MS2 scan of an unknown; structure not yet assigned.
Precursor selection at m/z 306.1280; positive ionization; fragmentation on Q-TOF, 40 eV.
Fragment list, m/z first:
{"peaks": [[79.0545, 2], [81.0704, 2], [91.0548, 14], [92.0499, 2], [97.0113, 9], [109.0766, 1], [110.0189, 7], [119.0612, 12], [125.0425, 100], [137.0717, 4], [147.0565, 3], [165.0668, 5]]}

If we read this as [M+H]+, the neutral should be 306.1280 - 1.0073 = 305.1207 Da.
A 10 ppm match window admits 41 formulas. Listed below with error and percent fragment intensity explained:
C8H19N9S2 +0.8 ppm, 100%
C15H19N3O2S +3.0 ppm, 100%
C10H20ClN7S +5.8 ppm, 100%
Explained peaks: C15H19N3O2S ties C8H19N9S2. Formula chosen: C15H19N3O2S (+3.0 ppm, RDBE 8).
Sub-formulas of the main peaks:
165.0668 C8H9N2O2+, loss of C7H11NS
147.0565 C8H7N2O+, loss of C7H13NOS
137.0717 C7H9N2O+, loss of C8H11NOS
125.0425 C7H9S+, loss of C8H11N3O2
119.0612 C7H7N2+, loss of C8H13NO2S
110.0189 C6H6S+, loss of C9H14N3O2
97.0113 C5H5S+, loss of C10H15N3O2
Bond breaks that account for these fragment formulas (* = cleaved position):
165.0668 *C(=O)c1c[nH]nc1C1CCOC1
137.0717 *c1c[nH]nc1C1CCOC1
125.0425 *Cc1ccc(CC)s1
110.0189 *c1ccc(CC)s1
Formula C15H19N3O2S - structure CCc1ccc(CNC(=O)c2c[nH]nc2C2CCOC2)s1.
Alternative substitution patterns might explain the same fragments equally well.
